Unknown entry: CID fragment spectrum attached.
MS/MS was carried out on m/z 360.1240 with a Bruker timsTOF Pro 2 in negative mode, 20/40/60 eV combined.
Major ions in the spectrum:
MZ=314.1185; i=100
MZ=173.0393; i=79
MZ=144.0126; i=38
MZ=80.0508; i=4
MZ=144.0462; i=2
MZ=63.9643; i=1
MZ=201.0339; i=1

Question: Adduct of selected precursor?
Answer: [M+HCOO]-
Question: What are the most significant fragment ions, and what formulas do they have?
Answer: 314.1185 C13H20N3O4S-; 173.0393 C6H9N2O2S-; 144.0126 C5H6NO2S-; 80.0508 C5H6N-
Question: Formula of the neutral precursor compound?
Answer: C13H21N3O4S
Question: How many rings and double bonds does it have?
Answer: 5
Question: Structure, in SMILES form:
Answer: C(O)C1(N(C)S(=O)(=O)c2cc(C(=O)NC)n(C)c2)CCC1
